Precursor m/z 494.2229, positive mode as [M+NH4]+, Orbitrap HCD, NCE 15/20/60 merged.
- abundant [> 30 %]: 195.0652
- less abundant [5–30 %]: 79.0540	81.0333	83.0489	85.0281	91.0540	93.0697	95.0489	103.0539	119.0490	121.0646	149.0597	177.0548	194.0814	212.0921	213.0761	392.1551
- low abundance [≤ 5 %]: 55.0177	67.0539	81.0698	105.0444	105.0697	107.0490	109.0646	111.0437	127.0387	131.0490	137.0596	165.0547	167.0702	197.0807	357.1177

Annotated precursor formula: C21H36NO12+. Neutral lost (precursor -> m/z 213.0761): C11H23NO7. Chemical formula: C21H32O12. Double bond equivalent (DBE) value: 6. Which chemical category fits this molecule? Organooxygen compounds / Carbohydrates and carbohydrate conjugates. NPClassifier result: Terpenoids; Monoterpenoids. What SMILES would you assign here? CC(C)CC(=O)OC1OC=C(COC2OC(CO)C(O)C(O)C2O)C2C3OC3C(O)(CO)C12. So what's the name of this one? Kanokoside A. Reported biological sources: Valeriana officinalis, Valeriana fauriei.
